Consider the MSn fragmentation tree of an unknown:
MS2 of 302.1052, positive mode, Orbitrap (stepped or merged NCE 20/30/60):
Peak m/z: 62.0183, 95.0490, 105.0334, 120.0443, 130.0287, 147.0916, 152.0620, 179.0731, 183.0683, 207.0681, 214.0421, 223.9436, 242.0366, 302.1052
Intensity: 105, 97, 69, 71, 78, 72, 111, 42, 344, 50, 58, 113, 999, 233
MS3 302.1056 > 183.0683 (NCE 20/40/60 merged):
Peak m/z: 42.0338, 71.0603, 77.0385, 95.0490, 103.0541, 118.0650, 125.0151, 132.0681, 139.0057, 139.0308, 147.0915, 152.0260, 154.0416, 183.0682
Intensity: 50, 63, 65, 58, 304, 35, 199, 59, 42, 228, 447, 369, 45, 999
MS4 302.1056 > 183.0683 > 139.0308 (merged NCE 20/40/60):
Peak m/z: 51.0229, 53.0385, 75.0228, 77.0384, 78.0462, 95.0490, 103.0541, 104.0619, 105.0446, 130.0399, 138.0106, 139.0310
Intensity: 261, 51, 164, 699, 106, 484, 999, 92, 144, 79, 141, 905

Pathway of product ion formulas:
C16H17ClN3O+ -(C7H5NO)-> C9H12ClN2+ -(CH4N2)-> C8H8Cl+
Give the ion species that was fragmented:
[M+H]+
Give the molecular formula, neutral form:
C16H16ClN3O
SMILES:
CN1C(=O)c2ccccc2NC(c2ccccc2Cl)N1C
